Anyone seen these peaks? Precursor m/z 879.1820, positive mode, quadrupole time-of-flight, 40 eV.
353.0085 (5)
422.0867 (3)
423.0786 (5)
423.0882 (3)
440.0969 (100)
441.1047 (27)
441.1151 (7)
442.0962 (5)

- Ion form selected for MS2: [2M+H]+
- What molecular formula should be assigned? C20H23Cl2N3O2S
